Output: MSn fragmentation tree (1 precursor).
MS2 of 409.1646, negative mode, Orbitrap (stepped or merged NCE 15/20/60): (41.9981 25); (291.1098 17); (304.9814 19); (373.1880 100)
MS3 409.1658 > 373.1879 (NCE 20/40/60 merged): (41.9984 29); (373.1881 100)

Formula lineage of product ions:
C19H26ClN4O4- -(ClH)-> C19H25N4O4-
PRECURSOR_TYPE: [M+Cl]-
Molecular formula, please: C19H26N4O4
Structure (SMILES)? COc1ccccc1N1CCC(NC(=O)CN2C(=O)NC(C)(C)C2=O)CC1
